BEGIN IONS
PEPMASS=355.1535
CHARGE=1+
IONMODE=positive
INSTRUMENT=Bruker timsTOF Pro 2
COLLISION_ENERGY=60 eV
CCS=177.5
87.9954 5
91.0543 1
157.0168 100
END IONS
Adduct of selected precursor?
[M+H]+
Which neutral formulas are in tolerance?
C9H23ClN10OS (-0.9 ppm), C16H23ClN4O3 (+1.0 ppm), C13H24ClFN4O4 (-2.2 ppm), C12H19ClN10O (+8.6 ppm); 73 CHNOPSFCl formulas within 10 ppm
What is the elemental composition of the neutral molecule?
C16H23ClN4O3
IHD?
7
Which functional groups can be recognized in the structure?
amide, piperidine, pyrazole, aryl chloride
Putative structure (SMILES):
Cc1c(Cl)c(C(=O)N2CCC(C3CCC(C(N)=O)O3)CC2)nn1C
